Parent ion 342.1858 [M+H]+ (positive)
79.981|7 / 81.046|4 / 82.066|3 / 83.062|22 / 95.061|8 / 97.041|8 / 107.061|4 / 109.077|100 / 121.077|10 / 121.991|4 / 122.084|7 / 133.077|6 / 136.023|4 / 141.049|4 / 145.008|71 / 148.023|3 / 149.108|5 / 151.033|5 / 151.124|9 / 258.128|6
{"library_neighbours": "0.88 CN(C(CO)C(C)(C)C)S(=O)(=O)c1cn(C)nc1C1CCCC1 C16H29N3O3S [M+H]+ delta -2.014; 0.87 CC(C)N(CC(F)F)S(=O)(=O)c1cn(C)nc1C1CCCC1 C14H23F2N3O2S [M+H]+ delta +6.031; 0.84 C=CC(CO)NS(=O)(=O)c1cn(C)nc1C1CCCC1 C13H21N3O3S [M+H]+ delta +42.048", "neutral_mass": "341.1773", "formula": "C16H27N3O3S", "smiles": "C1CCCC1c1nn(C)cc1S(=O)(=O)N(CC)C1CCCOC1", "instrument": "Bruker timsTOF Pro 2", "collision_energy": "60 eV", "ccs": "181.9"}
